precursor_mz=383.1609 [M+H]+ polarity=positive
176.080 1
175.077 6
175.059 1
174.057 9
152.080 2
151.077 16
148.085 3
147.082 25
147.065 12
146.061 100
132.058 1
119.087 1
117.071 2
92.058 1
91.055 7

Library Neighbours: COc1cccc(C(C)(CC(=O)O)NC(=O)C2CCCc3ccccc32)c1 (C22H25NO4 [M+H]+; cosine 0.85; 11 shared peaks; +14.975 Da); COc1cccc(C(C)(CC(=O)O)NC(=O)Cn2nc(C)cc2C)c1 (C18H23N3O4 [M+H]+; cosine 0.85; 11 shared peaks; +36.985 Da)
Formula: C21H22N2O5
Groups: carboxylic acid, amide, lactam, methoxy, benzene ring
Name: 3-(3-methoxyphenyl)-3-[2-(1-oxo-2,3-dihydro-1H-isoindol-2-yl)acetamido]butanoic acid
Smiles: O=C1c2ccccc2CN1CC(=O)NC(C)(CC(=O)O)c1cccc(OC)c1
Instrument: Bruker timsTOF Pro 2
Collision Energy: 40 eV
Ccs: 192.5
